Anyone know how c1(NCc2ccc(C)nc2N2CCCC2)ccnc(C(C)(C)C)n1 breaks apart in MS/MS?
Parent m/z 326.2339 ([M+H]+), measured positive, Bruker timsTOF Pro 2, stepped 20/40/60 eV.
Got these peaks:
- > 30 %: 175.123 [C11H15N2+]
- 5–30 %: 79.055, 106.066 [C7H8N+], 326.235 [C19H28N5+]
- ≤ 5 %: 77.039 [C6H5+], 145.077 [C9H9N2+], 160.100 [C10H12N2+], 173.108 [C11H13N2+]
